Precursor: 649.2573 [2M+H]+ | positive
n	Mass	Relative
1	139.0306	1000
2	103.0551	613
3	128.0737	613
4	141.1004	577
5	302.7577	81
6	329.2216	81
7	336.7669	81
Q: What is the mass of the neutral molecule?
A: 324.1241
Q: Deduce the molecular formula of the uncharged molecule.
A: C16H21ClN2O3
Q: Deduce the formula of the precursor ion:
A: C32H43Cl2N4O6+
Q: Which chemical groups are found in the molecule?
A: carboxylic acid; amide; tertiary amine; benzene ring; pyrrolidine; aryl chloride
Q: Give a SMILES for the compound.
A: C1(C(=O)O)CCCN1CC(=O)N(C)C(C)c1ccc(Cl)cc1
Q: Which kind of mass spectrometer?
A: Bruker timsTOF Pro 2
Q: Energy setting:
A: 60 eV
Q: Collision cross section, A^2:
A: 239.9
